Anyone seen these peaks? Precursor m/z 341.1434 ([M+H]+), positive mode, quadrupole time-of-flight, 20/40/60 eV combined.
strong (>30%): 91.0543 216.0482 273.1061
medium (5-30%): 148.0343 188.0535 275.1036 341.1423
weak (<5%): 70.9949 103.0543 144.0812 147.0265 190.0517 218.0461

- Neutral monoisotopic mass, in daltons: 340.1358
- What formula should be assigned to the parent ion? C18H21N4OS+
- Label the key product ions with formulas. 273.1061 C15H17N2OS+, 216.0482 C12H10NOS+, 91.0543 C7H7+
- Annotation, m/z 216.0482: C12H10NOS+
- To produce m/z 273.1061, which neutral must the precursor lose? C3H4N2
- Diagnostic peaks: 91.0543 = benzyl/tropylium
- What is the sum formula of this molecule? C18H20N4OS
- Number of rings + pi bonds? 11
- Structural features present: amide, benzene ring, imidazole, thiazole
- Canonical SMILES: Cc1nc(Cc2ccccc2)sc1C(=O)NC(C)Cn1ccnc1
